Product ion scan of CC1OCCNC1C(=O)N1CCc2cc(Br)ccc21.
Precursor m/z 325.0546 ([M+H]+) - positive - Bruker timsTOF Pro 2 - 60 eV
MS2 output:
Mass, rel. int. %, annotation
100.076, 100, C5H10NO+
82.065, 36, C5H8N+
72.081, 16, C4H10N+
80.050, 10, C5H6N+
118.065, 9, C8H8N+
70.065, 8, C4H8N+
119.073, 5, C8H9N+
67.042, 4, C4H5N+
117.056, 3, C8H7N+
85.052, 3, C4H7NO+
83.049, 3, C5H7O+
Collision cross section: 170.3
